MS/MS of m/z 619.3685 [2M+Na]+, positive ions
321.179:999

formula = C15H26N2O4
fragments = 321.179 C15H26N2NaO4+
instrument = Bruker timsTOF Pro 2
collision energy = 60 eV
ccs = 240.8
